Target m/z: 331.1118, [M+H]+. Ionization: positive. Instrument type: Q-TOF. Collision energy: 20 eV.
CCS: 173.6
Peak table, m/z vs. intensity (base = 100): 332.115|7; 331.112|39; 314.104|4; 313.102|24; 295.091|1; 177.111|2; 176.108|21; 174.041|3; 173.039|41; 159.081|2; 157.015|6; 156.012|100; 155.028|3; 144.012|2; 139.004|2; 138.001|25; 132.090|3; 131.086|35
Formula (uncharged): C17H18N2O3S. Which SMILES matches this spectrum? n1c(C(=O)O)csc1CCNC(=O)C1CCc2ccccc2C1.
